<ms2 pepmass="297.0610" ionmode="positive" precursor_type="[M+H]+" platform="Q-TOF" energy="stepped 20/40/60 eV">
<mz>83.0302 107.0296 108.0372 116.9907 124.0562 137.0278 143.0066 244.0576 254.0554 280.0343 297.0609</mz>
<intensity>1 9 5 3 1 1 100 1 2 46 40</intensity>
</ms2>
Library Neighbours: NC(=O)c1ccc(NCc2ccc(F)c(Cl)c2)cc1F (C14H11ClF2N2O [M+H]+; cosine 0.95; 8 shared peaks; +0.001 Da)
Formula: C14H11ClF2N2O
Precursor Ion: C14H12ClF2N2O+
Neutral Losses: H3N (ammonia) to 280.0343
Smiles: NC(=O)c1ccc(NCc2ccc(Cl)c(F)c2)cc1F
